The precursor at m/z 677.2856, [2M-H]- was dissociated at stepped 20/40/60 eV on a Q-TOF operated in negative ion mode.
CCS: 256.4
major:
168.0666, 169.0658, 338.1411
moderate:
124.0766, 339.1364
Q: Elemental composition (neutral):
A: C20H21NO4
Q: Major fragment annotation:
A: 338.1411 C20H20NO4-, 169.0658 C12H9O-, 168.0666 C8H10NO3-
Q: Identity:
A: 1-(3-{[1,1'-biphenyl]-2-yloxy}propanoyl)pyrrolidine-3-carboxylic acid
Q: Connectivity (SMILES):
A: O=C(O)C1CCN(C(=O)CCOc2ccccc2-c2ccccc2)C1
